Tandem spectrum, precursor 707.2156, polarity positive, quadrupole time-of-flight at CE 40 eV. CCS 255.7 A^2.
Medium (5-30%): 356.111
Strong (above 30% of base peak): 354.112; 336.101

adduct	[2M+H]+
formula	C15H19N3O5S
fragments	336.101 C15H18N3O4S+
name	5-[(3-butyl-1H-pyrazol-5-yl)sulfamoyl]-2-methoxybenzoic acid
smiles	CCCCc1cc(NS(=O)(=O)c2ccc(OC)c(C(=O)O)c2)[nH]n1
